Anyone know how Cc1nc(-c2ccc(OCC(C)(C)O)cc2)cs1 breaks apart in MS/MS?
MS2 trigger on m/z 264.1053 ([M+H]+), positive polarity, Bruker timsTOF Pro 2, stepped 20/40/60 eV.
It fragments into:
strong, >30%: 264.1060 [C14H18NO2S+] | medium, 5-30%: 192.0475 [C10H10NOS+] / 107.0495 [C7H7O+] / 190.0328 [C10H8NOS+] / 246.0951 [C14H16NOS+] / 133.0110 / 121.0109 / 162.0375 [C9H8NS+] / 151.0218 / 77.0386 [C6H5+] / 123.0267 / 89.0388 [C7H5+] | weak, <5%: 150.0135 / 118.0418 / 174.0378 [C10H8NS+] / 230.0641 [C13H12NOS+] / 79.0541 [C6H7+] / 149.0063
